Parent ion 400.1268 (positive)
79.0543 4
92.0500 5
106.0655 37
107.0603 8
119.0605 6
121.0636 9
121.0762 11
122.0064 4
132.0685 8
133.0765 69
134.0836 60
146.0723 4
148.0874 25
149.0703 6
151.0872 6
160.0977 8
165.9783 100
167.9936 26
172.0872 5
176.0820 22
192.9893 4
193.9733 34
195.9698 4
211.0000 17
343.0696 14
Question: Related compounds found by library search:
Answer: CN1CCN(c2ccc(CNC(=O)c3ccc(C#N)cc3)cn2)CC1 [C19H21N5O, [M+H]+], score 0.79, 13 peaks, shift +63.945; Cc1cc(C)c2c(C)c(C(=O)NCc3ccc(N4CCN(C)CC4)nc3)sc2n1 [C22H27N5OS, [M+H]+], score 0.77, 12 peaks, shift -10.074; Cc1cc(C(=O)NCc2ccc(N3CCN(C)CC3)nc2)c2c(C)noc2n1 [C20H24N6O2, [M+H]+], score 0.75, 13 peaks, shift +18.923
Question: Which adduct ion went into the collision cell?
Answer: [M+H]+
Question: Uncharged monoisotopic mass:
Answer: 399.1188
Question: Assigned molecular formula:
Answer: C19H21N5OS2
Question: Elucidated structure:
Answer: CN1CCN(c2ccc(CNC(=O)c3cnc(-c4ccsc4)s3)cn2)CC1
Question: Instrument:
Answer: Bruker timsTOF Pro 2
Question: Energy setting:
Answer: 60 eV
Question: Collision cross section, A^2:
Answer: 207.4
